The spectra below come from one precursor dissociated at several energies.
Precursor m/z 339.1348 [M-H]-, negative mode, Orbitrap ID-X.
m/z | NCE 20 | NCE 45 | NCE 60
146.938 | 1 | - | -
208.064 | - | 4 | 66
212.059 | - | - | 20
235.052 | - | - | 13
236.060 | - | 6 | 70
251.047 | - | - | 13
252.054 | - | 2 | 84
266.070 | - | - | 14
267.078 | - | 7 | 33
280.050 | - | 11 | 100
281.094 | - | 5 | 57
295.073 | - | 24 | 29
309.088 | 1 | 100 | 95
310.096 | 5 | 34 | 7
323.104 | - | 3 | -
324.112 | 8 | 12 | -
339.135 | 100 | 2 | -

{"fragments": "324.112 C18H16N2O4-; 310.096 C17H14N2O4-; 309.088 C17H13N2O4-; 295.073 C16H11N2O4-; 281.094 C16H13N2O3-; 267.078 C15H11N2O3-; 266.070 C15H10N2O3-", "formula": "C19H20N2O4", "smiles": "CCOc1ccc(-c2[nH]ncc2-c2ccc(OC)c(OC)c2)c(O)c1"}
